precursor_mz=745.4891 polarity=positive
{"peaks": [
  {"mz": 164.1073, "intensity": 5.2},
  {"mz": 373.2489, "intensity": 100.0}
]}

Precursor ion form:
[2M+H]+
Formula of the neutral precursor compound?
C22H32N2O3
Annotate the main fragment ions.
373.2489 C22H33N2O3+, 164.1073 C10H14NO+
Elucidated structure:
CC1CCN(C(=O)C2CCC(NC(=O)C(C)(C)C)CC2)c2c(O)cccc21
Instrument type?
Bruker timsTOF Pro 2
Which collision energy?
20 eV
CCS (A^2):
284.8
